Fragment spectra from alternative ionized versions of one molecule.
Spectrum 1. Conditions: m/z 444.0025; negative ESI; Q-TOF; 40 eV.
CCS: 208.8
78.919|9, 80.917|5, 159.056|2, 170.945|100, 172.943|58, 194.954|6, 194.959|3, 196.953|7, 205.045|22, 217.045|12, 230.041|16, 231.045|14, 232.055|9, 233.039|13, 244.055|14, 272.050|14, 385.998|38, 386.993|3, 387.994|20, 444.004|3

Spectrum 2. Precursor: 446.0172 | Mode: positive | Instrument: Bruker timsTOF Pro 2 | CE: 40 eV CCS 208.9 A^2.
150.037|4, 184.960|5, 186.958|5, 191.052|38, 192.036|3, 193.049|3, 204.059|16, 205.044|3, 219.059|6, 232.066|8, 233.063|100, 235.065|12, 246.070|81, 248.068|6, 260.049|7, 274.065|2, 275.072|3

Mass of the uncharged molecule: 445.0098 from 444.0025 as [M-H]-, 445.0099 from 446.0172 as [M+H]+.
1. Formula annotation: C19H16BrN3O3S
2. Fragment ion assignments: from the [M-H]- precursor, 385.998 C17H13BrN3OS-; 272.050 C13H10N3O2S-; 230.041 C11H8N3OS-; 205.045 C10H9N2OS-; 170.945 C6H4BrO-
3. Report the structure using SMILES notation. CC(=O)Nc1ccc(-c2csc(NC(=O)COc3ccc(Br)cc3)n2)cc1
